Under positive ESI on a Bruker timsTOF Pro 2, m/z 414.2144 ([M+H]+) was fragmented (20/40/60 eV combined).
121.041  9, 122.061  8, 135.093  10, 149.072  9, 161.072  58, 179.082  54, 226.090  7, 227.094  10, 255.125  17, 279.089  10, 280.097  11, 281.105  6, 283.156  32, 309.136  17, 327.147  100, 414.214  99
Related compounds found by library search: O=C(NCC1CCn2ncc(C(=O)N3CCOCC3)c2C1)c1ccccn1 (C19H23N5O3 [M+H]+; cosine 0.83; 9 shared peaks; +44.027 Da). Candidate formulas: C22H23N9 (-1.3 ppm), C20H35Cl2F2NO (+1.8 ppm), C24H26F3N3 (-1.8 ppm), C21H27N5O4 (+2.0 ppm), C16H33F2N5OS2 (-5.7 ppm); 83 CHNOPSFCl formulas within 10 ppm. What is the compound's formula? C21H27N5O4. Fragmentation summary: 327.147 C17H19N4O3+; 309.136 C17H17N4O2+; 283.156 C16H19N4O+; 279.089 C15H11N4O2+; 255.125 C14H15N4O+; 227.094 C12H11N4O+; 179.082 C9H11N2O2+; 161.072 C9H9N2O+. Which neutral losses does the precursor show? C4H9NO (morpholine) to 327.147. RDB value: 11. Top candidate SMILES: c1(OCC)cccnc1C(=O)NCC1CCn2ncc(C(=O)N3CCOCC3)c2C1.
